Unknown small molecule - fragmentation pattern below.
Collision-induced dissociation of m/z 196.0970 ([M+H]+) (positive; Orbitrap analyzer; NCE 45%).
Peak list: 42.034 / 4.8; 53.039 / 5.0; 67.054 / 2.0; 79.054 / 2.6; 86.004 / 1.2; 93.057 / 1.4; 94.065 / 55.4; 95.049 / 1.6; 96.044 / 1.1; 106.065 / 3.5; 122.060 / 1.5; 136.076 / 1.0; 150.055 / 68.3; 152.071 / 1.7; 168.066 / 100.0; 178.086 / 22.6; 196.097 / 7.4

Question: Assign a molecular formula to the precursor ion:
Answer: C10H14NO3+
Question: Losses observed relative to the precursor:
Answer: C2H4 (ethylene) to 168.066
Question: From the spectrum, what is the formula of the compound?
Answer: C10H13NO3
Question: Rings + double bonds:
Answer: 5
Question: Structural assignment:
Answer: CCn1c(C)cc(C)c(C(=O)O)c1=O
